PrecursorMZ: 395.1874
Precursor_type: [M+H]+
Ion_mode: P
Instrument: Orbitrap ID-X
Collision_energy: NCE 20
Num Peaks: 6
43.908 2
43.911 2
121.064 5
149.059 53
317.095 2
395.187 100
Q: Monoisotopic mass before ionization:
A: 394.1805
Q: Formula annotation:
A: C22H23FN4O2
Q: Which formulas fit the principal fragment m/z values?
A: 149.059 C9H9O2+
Q: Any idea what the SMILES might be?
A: CCOc1ccccc1C(=O)N1CCN(c2nccn2-c2ccccc2F)CC1
